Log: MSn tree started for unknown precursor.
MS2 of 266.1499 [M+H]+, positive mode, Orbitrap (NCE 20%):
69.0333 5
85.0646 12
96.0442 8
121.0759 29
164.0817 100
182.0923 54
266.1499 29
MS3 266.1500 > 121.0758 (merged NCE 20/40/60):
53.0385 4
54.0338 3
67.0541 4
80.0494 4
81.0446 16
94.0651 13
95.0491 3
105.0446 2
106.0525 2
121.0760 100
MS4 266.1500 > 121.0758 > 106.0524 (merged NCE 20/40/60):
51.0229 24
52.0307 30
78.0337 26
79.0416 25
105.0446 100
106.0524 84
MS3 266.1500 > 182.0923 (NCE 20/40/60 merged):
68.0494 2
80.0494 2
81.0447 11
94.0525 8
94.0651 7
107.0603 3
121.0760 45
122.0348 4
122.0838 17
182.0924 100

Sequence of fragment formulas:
C13H20N3O3+ -(C6H11NO3)-> C7H9N2+ -(CH3)-> C6H6N2+
C13H20N3O3+ -(C5H8O)-> C8H12N3O2+
formula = C13H19N3O3
smiles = O1CCCCC1ONC(=O)C1CCCn2nccc21
